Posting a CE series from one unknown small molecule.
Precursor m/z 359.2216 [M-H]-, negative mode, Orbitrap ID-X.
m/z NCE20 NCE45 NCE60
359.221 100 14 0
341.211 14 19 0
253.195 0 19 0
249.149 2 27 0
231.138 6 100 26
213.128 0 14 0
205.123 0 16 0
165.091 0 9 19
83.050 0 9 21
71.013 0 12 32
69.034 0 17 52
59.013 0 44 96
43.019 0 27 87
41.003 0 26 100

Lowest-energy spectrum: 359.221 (C22H31O4-) on top. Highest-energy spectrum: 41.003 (C2HO-) on top.
1. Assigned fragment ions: 341.211 C22H29O3-; 253.195 C19H25-; 249.149 C15H21O3-; 231.138 C15H19O2-; 213.128 C15H17O-; 205.123 C13H17O2-; 165.091 C10H13O2-; 83.050 C5H7O-
2. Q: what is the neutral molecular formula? C22H32O4
3. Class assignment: Eicosanoids
4. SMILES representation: CC#CCC(C)C(O)C=CC1C(O)CC2CC(=CCCCC(=O)O)CC21
5. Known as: Iloprost
